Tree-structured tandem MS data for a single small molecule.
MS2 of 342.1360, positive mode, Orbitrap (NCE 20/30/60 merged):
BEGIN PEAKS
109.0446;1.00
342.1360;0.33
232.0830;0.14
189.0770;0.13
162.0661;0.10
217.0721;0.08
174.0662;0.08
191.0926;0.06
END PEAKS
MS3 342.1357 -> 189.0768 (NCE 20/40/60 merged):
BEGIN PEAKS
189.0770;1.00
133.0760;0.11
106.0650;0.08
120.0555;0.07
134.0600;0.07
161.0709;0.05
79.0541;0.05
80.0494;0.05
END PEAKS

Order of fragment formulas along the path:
C17H17FN5O2+ -(C8H8FNO)-> C9H9N4O+
Q: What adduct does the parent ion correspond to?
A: [M+H]+
Q: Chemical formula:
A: C17H16FN5O2
Q: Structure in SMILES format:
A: O=c1c2c(nc3cc[nH]n13)CCN(C(=O)NCc1ccc(F)cc1)C2
